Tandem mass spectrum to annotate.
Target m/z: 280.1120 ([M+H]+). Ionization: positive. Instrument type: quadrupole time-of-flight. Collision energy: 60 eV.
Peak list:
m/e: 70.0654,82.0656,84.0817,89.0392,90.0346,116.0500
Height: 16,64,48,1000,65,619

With [M+H]+ as the ion type, we get M = 280.1120 - 1.0073 = 279.1047.
Formula: C13H17N3O2S, +2.1 ppm, RDBE 7 (one of 23 candidates at 10 ppm).
Annotated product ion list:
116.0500 C8H6N+, loss of C5H12N2O2S
89.0392 C7H5+, loss of C6H13N3O2S
84.0817 C5H10N+, loss of C8H8N2O2S
82.0656 C5H8N+, loss of C8H10N2O2S
So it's Cc1cc(C#N)ccc1S(=O)(=O)N1CCCC1CN, which fits C13H17N3O2S.
